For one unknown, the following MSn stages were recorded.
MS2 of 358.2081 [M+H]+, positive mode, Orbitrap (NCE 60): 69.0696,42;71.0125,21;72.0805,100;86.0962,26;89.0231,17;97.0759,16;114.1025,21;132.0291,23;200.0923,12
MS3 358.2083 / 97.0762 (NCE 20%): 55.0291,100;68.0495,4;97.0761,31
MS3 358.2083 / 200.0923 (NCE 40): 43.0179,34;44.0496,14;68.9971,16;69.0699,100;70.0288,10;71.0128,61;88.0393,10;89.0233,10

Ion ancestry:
C15H28N5O5+, minus C10H19N3O5 gives C5H9N2+
C15H28N5O5+, minus C6H14N4O gives C9H14NO4+
Formula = C15H27N5O5
Class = Oxirane carboxylic acids and derivatives
Smiles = CC(C)CC(NC(=O)C1OC1C(=O)O)C(=O)NCCCCN=C(N)N
